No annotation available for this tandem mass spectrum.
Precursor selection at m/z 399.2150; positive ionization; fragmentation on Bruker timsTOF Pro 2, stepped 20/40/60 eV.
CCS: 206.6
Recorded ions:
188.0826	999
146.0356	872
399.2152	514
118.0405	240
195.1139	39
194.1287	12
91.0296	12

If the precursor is [M+H]+, then M = 399.2150 - 1.0073 = 398.2077 Da.
Accurate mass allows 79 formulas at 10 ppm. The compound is C20H26N6O3 (+2.7 ppm, 11 rings plus double bonds).
The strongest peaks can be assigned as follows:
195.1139 C10H15N2O2+, loss of C10H12N4O
188.0826 C10H10N3O+, loss of C10H17N3O2
146.0356 C7H4N3O+, loss of C13H23N3O2
118.0405 C6H4N3+, loss of C14H23N3O3
Each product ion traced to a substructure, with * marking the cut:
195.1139 *CCCN1C(=O)NC2(CCCC2)C1=O
188.0826 *C(=O)c1cnc2c(cnn2C(C)C)c1
146.0356 *C(=O)c1cnc2c(cnn2*)c1
118.0405 *c1cnc2c(cnn2*)c1
Structure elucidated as CC(C)n1ncc2cc(C(=O)NCCCN3C(=O)NC4(CCCC4)C3=O)cnc21; its formula is C20H26N6O3.
